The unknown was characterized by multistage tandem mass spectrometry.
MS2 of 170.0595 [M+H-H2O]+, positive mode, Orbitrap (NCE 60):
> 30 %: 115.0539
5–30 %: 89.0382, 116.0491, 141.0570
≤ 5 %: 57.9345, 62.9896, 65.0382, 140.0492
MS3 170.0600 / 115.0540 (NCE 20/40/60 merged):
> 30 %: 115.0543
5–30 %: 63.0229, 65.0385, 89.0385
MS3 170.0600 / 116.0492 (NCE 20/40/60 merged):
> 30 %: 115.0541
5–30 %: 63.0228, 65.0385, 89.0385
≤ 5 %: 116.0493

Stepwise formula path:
C11H8NO+, minus C2HNO gives C9H7+
C11H8NO+, minus C3H2O gives C8H6N+
Molecular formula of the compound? C11H9NO2. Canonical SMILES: Cc1ccc2cccc(C(=O)O)c2n1.
